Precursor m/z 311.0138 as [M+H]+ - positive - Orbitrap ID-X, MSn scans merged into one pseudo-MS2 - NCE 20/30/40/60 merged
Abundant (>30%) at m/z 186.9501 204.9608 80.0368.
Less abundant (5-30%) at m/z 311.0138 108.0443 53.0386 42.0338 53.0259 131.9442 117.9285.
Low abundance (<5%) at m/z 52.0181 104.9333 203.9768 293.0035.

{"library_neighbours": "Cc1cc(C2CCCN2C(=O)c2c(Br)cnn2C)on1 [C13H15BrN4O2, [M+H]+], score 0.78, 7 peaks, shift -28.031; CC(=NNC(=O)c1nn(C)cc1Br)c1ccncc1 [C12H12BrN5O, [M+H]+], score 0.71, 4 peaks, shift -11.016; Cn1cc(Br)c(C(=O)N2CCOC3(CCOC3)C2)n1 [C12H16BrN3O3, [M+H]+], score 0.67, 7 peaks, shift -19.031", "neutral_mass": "310.0065", "formula": "C11H11BrN4O2", "fragments": "186.9501 C5H4BrN2O+, 108.0443 C6H6NO+, 80.0368 C4H4N2+", "smiles": "Cc1ccc(C=NNC(=O)c2c(Br)cnn2C)o1"}
